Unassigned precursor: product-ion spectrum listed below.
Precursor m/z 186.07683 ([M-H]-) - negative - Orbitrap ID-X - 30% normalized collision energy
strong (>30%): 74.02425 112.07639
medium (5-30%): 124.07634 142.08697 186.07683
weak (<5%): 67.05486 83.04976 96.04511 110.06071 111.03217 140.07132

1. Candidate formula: C8H13NO4
2. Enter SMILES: O=C(O)CNC(=O)C1CCOCC1
